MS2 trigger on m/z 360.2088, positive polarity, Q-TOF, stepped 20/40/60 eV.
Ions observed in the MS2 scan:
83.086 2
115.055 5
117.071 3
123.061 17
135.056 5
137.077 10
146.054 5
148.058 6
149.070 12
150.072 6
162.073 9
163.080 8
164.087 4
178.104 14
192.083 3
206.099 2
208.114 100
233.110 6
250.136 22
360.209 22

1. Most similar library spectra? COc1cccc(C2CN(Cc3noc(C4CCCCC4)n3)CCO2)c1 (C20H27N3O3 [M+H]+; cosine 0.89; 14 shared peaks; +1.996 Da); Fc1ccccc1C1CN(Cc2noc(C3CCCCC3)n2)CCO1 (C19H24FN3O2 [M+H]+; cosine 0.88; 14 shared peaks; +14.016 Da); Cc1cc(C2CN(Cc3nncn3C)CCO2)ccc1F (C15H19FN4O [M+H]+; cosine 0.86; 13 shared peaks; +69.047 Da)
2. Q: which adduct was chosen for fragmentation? [M+H]+
3. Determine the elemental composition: C20H26FN3O2
4. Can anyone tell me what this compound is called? 4-[(5-cyclohexyl-1,2,4-oxadiazol-3-yl)methyl]-2-(4-fluoro-3-methylphenyl)morpholine
5. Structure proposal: C1C(c2ccc(F)c(C)c2)OCCN1Cc1noc(C2CCCCC2)n1
